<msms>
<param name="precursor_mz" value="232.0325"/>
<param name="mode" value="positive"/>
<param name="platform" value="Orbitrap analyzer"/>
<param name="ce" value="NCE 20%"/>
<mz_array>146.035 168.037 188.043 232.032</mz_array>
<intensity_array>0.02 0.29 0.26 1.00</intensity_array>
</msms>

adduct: [M+H]+
formula: C8H4F3N3O2
smiles: O=C(O)c1nnc2c(C(F)(F)F)cccn12
